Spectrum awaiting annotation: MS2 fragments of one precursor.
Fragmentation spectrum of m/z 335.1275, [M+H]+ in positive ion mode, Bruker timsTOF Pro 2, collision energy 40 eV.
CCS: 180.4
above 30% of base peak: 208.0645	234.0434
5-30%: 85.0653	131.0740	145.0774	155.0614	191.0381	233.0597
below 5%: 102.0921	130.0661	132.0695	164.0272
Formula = C16H19ClN4O2
Smiles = Cc1cn(-c2ccccc2Cl)nc1NC(=O)NC1CCCOC1
